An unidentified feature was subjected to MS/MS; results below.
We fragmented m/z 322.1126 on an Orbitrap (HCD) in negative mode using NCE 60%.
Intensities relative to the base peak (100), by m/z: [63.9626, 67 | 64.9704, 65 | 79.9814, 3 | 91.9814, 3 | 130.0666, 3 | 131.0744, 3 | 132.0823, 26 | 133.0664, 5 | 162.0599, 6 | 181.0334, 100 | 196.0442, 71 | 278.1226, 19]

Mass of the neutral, [M-H]- basis: 322.1126 + 1.0073 = 323.1199 Da
How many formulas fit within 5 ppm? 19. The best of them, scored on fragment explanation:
C9H21N7O2S2 +0.2 ppm, 94%
C13H22FNO5S -1.2 ppm, 94%
C16H21NO4S +2.3 ppm, 100%
C11H22ClN5O2S +5.0 ppm, 99%
Selected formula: C16H21NO4S (error +2.3 ppm, RDBE 7).
MS2 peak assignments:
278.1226 C15H20NO2S-, loss of carbon dioxide (CO2)
196.0442 C9H10NO2S-, loss of C7H10O2
181.0334 C9H9O2S-, loss of C7H11NO2
162.0599 C6H12NO2S-, loss of C10H8O2
64.9704 HO2S-, loss of C16H19NO2
63.9626 O2S-, loss of C16H20NO2
Annotated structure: 2-[1-(2,3-dihydro-1H-indene-5-sulfonyl)piperidin-2-yl]acetic acid (C16H21NO4S), O=C(O)CC1CCCCN1S(=O)(=O)c1ccc2c(c1)CCC2
This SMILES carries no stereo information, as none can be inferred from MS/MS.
